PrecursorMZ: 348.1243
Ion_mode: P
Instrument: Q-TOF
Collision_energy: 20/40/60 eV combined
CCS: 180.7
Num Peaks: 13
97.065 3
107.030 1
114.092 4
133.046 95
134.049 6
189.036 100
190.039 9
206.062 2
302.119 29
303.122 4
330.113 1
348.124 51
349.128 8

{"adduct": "[M+H]+", "formula": "C18H18FNO5", "smiles": "O=C(NC(C(=O)O)C1CCCOC1)c1ccc(-c2ccc(F)cc2)o1"}
